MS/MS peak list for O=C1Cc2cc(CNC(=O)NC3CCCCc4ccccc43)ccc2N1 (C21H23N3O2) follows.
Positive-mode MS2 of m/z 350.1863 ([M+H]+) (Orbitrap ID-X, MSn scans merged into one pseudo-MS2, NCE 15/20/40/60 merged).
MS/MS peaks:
masses: [65.0386, 73.0395, 91.0542, 105.0700, 117.0573, 117.0700, 118.0652, 134.0600, 145.1012, 146.0600, 217.1339, 350.1867]
heights: [151, 156, 604, 108, 157, 360, 579, 353, 730, 999, 426, 136]
ion: ["C5H5+", "C2H5N2O+", "C7H7+", "C8H9+", "C8H7N+", "C9H9+", "C8H8N+", "C8H8NO+", "C11H13+", "C9H8NO+", "C13H17N2O+", "C21H24N3O2+"]
